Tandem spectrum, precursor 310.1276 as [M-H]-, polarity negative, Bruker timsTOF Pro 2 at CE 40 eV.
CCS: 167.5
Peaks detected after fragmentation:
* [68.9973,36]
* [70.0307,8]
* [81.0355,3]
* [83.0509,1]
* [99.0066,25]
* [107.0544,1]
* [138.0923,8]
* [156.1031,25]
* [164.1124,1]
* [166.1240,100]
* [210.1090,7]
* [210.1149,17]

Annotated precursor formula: C13H19F3NO4-
Annotated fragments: 166.1240 C10H16NO-; 156.1031 C8H14NO2-; 68.9973 C3HO2-
Peak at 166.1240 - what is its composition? C10H16NO-
Assigned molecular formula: C13H20F3NO4
What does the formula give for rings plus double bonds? 3
Structural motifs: carboxylic acid; amide; piperidine; trifluoromethyl
Structure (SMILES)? O=C(O)CCC1CCCCN1C(=O)CCOCC(F)(F)F
